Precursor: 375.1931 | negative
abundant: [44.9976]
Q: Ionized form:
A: [M+HCOO]-
Q: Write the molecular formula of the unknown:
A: C19H26N2O3
Q: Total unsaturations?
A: 8
Q: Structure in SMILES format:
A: CC1CC(NC(=O)CCn2c(=O)oc3ccccc32)CC(C)(C)C1
Q: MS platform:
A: Orbitrap ID-X
Q: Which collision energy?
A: NCE 20%
